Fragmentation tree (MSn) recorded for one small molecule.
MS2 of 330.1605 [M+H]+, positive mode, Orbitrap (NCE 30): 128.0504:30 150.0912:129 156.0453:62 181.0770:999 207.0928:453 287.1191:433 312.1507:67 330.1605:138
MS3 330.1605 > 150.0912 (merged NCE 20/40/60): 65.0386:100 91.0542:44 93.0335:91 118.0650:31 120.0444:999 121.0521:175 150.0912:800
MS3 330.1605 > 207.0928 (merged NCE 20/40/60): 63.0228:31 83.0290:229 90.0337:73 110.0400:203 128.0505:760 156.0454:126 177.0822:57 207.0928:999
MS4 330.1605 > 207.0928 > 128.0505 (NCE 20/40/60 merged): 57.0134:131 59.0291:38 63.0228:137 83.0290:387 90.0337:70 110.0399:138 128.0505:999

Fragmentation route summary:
C18H21FN3O2+ -(C9H9FN2O)-> C9H12NO+
C18H21FN3O2+ -(C7H9NO)-> C11H12FN2O+
Neutral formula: C18H20FN3O2
Translate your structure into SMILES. c1ccc(N2CCN(C(=O)c3ccc(F)c(C)n3)CC2)c(OC)c1
